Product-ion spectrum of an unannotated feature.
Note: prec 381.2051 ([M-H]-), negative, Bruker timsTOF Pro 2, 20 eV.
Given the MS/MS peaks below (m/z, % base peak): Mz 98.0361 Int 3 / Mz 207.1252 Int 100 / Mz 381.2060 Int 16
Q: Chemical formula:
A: C20H26N6O2
Q: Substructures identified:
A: urea; pyridine; pyrrolidine
Q: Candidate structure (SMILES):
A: Cn1c(C2C(C3CC3)CCN2C(=O)NCc2ccnc(C3CC3)c2)n[nH]c1=O
